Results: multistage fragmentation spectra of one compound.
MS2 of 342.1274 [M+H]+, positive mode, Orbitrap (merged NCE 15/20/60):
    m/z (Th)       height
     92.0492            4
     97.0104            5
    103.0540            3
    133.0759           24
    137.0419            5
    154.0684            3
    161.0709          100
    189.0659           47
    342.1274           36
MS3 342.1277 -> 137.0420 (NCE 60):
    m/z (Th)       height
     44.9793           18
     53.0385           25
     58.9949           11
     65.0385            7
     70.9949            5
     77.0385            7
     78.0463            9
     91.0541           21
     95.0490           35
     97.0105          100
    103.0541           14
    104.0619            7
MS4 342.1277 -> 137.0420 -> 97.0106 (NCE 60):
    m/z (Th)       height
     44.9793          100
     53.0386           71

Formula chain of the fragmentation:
C18H20N3O2S+ -(C10H11N3O2)-> C8H9S+ -(C3H4)-> C5H5S+
Question: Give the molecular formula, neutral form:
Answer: C18H19N3O2S
Question: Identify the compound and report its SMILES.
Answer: Cn1c(=O)n(CC(=O)N2CCCC2c2ccsc2)c2ccccc21
